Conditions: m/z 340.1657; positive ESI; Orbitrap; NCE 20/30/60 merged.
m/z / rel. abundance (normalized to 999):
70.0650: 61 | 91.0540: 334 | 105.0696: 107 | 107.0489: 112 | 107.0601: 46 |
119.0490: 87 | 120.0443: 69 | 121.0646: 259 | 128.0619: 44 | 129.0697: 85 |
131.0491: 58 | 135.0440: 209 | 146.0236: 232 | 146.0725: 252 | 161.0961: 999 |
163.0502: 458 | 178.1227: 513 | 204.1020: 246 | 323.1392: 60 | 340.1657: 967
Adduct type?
[M+H]+
Empirical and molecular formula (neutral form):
C19H21N3O3
Suggested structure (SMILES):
COc1ccc(C2CCN(C(=O)Nc3ccc(C(N)=O)cc3)C2)cc1
